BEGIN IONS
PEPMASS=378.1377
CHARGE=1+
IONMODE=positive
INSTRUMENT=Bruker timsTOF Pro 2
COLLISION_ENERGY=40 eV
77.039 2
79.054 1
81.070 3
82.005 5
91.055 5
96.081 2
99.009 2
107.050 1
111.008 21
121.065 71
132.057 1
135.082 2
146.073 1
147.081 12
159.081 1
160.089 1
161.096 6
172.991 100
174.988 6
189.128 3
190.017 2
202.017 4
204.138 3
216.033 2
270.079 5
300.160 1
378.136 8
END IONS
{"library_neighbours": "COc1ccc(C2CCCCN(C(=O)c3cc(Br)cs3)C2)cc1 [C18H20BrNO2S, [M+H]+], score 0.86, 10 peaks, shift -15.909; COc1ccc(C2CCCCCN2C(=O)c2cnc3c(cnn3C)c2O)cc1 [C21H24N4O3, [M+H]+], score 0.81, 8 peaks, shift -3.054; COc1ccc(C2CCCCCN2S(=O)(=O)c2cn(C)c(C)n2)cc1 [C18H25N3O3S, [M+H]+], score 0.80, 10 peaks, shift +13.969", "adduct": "[M+H]+", "candidate_formulas": "C9H19ClF3N9O2 (+0.5 ppm), C19H23NO5S (+1.9 ppm), C16H19N5O6 (-8.2 ppm); 98 CHNOPSFCl formulas within 10 ppm", "formula": "C19H23NO5S", "precursor_ion": "C19H24NO5S+", "fragments": "172.991 C6H5O4S+; 161.096 C11H13O+; 147.081 C10H11O+; 121.065 C8H9O+; 91.055 C7H7+", "rdbe": "9", "groups": "amide, sulfone, methoxy, benzene ring, piperidine, furan", "smiles": "c1cc(S(C)(=O)=O)oc1C(=O)N1CCC(Cc2ccc(OC)cc2)CC1"}
